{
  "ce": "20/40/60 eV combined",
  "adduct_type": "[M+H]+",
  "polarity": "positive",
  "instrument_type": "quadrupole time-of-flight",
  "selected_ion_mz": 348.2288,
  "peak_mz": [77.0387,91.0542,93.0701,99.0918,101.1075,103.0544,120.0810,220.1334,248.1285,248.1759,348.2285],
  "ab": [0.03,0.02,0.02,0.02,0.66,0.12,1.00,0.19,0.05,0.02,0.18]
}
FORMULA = C19H29N3O3
FRAGMENTS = 248.1285 C14H18NO3+, 220.1334 C13H18NO2+, 120.0810 C8H10N+, 103.0544 C8H7+, 101.1075 C5H13N2+
DIAGNOSTIC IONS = 120.0810 = phenylalanine immonium, 77.0387 = phenyl
NAME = (2R)-2-hydroxy-3-methyl-N-[1-(4-methylpiperazin-1-yl)-1-oxo-3-phenylpropan-2-yl]butanamide
SMILES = CC(C)C(O)C(=O)NC(Cc1ccccc1)C(=O)N1CCN(C)CC1
